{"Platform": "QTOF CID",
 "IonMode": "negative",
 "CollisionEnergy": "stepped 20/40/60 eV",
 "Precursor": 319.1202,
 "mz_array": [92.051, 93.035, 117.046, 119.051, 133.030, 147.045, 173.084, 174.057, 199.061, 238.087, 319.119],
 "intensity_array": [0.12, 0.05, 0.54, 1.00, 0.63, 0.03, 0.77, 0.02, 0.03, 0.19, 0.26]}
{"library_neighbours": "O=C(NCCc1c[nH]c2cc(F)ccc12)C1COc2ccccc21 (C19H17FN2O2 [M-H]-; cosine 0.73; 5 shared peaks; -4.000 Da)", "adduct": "[M-H]-", "neutral_mass": "320.1273", "formula": "C18H16N4O2", "name": "N-[(4-phenyl-4H-1,2,4-triazol-3-yl)methyl]-2,3-dihydro-1-benzofuran-3-carboxamide", "smiles": "O=C(NCc1nncn1-c1ccccc1)C1COc2ccccc21"}
